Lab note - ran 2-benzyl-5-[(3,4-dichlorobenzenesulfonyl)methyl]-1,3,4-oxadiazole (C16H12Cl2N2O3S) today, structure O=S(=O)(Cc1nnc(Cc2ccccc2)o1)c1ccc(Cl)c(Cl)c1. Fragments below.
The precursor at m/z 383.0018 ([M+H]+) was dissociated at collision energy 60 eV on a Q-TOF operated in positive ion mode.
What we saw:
90.0469 5
91.0544 100
103.0554 4
106.0657 2
115.0549 4
117.0708 6
118.0414 13
129.0579 2
130.0665 3
132.0682 2
174.0803 9
CCS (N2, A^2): 189.9
